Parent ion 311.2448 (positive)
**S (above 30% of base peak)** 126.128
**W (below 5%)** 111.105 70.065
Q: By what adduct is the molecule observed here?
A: [M+H]+
Q: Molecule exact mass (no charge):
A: 310.2369
Q: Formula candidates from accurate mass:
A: C16H30N4O2 (+2.1 ppm), C11H31ClN8 (+4.8 ppm), C11H28F2N8 (-9.6 ppm); 7 CHNOPSFCl formulas within 10 ppm
Q: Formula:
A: C16H30N4O2
Q: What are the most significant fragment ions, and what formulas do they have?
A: 126.128 C8H16N+, 111.105 C7H13N+, 70.065 C4H8N+
Q: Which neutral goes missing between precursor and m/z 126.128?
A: C8H15N3O2
Q: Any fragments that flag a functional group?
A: 70.065 = pyrrolinium (proline/pyrrolidine immonium)
Q: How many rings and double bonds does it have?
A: 4
Q: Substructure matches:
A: amide, tertiary amine, urea, piperazine, pyrrolidine
Q: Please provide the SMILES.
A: CCNC(=O)N1CCN(C(=O)C(C(C)C)N2CCCC2)CC1
Q: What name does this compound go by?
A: N-ethyl-4-[3-methyl-2-(pyrrolidin-1-yl)butanoyl]piperazine-1-carboxamide
Q: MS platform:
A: Bruker timsTOF Pro 2
Q: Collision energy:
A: 40 eV
Q: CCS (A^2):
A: 168.1
